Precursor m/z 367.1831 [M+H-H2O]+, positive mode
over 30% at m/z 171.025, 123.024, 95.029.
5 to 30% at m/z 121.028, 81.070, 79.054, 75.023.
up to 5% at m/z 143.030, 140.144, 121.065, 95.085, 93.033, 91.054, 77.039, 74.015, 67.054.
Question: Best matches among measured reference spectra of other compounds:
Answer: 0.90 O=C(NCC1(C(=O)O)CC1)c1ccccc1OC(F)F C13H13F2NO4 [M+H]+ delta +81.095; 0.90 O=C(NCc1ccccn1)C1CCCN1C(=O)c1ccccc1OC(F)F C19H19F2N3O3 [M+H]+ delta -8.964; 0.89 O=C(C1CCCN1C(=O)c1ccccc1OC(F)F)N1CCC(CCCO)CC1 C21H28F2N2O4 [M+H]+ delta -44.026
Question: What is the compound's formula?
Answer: C19H26F2N2O4
Question: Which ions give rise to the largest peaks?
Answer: 171.025 C8H5F2O2+; 123.024 C7H4FO+; 95.029 C6H4F+
Question: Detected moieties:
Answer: amide, alcohol, benzene ring
Question: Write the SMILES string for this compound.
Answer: CC(O)(CNC(=O)CNC(=O)c1ccccc1OC(F)F)C1CCCCC1
Question: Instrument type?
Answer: Bruker timsTOF Pro 2
Question: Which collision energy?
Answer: 60 eV
Question: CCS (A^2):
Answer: 186.2
